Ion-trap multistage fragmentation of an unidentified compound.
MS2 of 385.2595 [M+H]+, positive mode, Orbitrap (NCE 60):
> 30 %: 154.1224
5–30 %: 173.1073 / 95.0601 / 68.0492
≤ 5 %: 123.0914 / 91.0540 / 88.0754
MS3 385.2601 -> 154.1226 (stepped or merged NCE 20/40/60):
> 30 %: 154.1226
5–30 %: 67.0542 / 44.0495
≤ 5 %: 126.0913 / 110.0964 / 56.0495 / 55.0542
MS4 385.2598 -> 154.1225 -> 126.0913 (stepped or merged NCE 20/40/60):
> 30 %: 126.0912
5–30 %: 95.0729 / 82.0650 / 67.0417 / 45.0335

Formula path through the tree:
C22H33N4O2+ -(C13H17N3O)-> C9H16NO+ -(C2H4)-> C7H12NO+
formula	C22H32N4O2
smiles	c1cc(C2=CC3CCC(C2)N3C(=O)CC2(N3CCOCC3)CCCC2)n(C)n1
